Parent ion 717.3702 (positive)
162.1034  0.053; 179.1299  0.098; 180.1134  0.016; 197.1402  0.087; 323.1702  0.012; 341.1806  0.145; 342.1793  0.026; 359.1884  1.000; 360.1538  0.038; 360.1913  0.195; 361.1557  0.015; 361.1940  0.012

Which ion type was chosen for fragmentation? [2M+H]+. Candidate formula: C19H23FN4O2. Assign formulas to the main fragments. 197.1402 C9H17N4O+. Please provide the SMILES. Cn1cnnc1C1CC(O)C(CNC(=O)CC=Cc2ccccc2F)C1. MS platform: Bruker timsTOF Pro 2. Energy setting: 20/40/60 eV combined. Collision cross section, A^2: 247.8.
